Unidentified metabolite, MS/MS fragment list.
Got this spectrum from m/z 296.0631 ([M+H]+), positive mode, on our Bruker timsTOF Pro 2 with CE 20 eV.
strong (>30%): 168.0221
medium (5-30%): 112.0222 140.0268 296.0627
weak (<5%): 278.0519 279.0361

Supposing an [M+H]+ ion, M works out to 296.0631 - 1.0073 = 295.0558 Da.
Accurate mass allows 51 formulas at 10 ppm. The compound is C13H14ClN3OS (+4.1 ppm, 8 rings plus double bonds).
Main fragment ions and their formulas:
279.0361 C13H12ClN2OS+, loss of ammonia (H3N)
140.0268 C7H7ClN+, loss of C6H8N2OS
112.0222 C5H6NS+, loss of C8H9ClN2O
Rough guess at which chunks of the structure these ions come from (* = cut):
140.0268 *c1cc(NC)ccc1Cl
112.0222 *Cc1nc(C)cs1
Identified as CNc1ccc(Cl)c(C(=O)NCc2nc(C)cs2)c1 (molecular formula C13H14ClN3OS).
